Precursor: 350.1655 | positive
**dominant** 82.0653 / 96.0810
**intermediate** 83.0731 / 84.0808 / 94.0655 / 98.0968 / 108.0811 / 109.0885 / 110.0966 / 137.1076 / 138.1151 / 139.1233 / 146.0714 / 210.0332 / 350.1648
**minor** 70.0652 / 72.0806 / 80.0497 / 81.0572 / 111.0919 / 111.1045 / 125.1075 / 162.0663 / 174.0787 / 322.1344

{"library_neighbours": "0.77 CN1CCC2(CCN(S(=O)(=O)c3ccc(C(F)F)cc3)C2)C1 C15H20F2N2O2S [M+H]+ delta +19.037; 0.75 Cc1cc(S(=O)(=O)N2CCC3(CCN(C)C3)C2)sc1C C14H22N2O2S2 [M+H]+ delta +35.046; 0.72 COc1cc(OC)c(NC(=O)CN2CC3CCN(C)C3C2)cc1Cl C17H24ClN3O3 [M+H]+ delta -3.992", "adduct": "[M+H]+", "formula": "C16H23N5O2S", "name": "1,3-dimethyl-5-{octahydro-1H-pyrrolo[1,2-a][1,4]diazepine-2-sulfonyl}-1H-pyrazolo[3,4-b]pyridine", "smiles": "c1(C)nn(C)c2ncc(S(=O)(=O)N3CCCN4CCCC4C3)cc12", "instrument": "Bruker timsTOF Pro 2", "collision_energy": "40 eV", "ccs": "183.7"}
